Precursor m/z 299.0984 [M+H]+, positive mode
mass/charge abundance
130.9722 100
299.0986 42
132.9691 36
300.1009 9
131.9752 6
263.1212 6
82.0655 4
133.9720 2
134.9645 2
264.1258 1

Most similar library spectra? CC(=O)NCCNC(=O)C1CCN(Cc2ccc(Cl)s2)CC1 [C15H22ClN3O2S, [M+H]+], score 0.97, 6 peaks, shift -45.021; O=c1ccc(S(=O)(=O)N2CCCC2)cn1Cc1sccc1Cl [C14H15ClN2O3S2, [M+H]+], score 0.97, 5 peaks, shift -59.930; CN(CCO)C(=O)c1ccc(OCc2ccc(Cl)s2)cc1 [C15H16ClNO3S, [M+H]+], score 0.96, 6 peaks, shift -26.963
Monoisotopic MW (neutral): 298.0907
Possible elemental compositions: C14H19ClN2OS (+1.5 ppm), C12H15FN4O2S (+3.9 ppm), C11H19FO6S (+8.3 ppm); 49 CHNOPSFCl formulas within 10 ppm
Provide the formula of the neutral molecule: C14H19ClN2OS
Annotate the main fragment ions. 263.1212 C14H19N2OS+, 130.9722 C5H4ClS+, 82.0655 C5H8N+
How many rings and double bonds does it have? 6
Which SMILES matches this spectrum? O=C(NC1CCN(Cc2ccc(Cl)s2)CC1)C1CC1
Substance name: N-{1-[(5-chlorothiophen-2-yl)methyl]piperidin-4-yl}cyclopropanecarboxamide
Instrument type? Bruker timsTOF Pro 2
Energy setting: 20 eV
Collision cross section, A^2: 167.5
